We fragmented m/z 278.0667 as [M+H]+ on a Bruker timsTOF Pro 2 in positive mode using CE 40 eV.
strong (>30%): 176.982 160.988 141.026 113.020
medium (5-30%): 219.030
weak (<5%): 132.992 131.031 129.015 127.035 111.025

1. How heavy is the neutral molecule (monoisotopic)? 277.0584
2. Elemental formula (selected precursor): C11H14F2NO3S+
3. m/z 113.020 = C6H3F2+
4. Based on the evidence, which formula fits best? C11H13F2NO3S
5. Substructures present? amide, benzene ring, aryl fluoride
6. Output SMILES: CC(=O)NCCCS(=O)(=O)c1ccc(F)c(F)c1
